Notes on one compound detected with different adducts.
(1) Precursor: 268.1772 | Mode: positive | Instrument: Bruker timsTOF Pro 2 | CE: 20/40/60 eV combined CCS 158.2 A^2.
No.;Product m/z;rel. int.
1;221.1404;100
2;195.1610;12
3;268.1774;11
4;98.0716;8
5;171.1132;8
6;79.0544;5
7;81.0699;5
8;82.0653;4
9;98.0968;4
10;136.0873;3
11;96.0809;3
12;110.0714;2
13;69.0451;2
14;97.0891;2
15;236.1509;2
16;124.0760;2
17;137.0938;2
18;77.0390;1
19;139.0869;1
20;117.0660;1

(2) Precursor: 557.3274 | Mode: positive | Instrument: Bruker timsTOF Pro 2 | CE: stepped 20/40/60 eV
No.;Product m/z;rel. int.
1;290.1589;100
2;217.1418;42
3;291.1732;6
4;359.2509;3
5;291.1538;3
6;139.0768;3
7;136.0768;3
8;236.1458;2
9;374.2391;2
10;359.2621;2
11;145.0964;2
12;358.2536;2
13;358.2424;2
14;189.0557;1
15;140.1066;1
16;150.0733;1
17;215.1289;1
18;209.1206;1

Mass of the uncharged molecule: 267.1699 from 268.1772 as [M+H]+; 267.1691 from 557.3274 as [2M+Na]+.
{"formula": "C12H21N5O2", "fragments": "from the [2M+Na]+ precursor, 290.1589 C12H21N5NaO2+; 217.1418 C10H18N4Na+", "smiles": "CONC(=O)N1CCCC(Cn2nc(C)nc2C)C1"}
